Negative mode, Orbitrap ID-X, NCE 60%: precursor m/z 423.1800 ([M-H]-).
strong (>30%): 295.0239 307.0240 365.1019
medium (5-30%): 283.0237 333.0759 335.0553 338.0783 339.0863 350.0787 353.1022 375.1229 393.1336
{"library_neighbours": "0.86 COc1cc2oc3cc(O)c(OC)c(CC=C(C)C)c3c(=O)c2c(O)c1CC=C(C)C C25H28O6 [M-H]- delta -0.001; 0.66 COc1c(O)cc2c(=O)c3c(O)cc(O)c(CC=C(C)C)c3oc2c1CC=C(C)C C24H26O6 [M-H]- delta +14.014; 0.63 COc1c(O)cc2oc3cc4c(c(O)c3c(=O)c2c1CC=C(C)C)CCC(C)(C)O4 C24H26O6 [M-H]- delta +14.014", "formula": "C25H28O6", "fragments": "393.1336 C23H21O6-; 375.1229 C23H19O5-; 353.1022 C20H17O6-; 338.0783 C19H14O6-; 283.0237 C15H7O6-", "class": "Benzopyrans", "np_class": "Shikimates and Phenylpropanoids > Xanthones > Plant xanthones", "groups": "phenol; methoxy; benzene ring; prenyl", "name": "Cowaxanthone B", "smiles": "COc1cc2oc3cc(O)c(CC=C(C)C)c(O)c3c(=O)c2c(CC=C(C)C)c1OC", "main_genus": "Garcinia"}
